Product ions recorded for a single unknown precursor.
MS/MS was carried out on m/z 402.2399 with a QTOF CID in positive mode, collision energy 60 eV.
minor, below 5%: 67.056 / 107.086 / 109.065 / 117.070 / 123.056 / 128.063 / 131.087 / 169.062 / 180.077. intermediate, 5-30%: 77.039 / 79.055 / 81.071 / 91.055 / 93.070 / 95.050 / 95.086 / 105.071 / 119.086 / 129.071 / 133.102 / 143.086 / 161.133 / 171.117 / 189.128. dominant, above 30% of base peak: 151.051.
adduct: [M+H]+
neutral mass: 401.2315
fragments: 161.133 C12H17+, 151.051 C7H7N2O2+, 133.102 C10H13+
formula: C22H31N3O4
groups: ester; amide
smiles: CCOC(=O)C(CNC(=O)c1c(C)c(C)n[nH]c1=O)C1C2CC3CC(C2)CC1C3
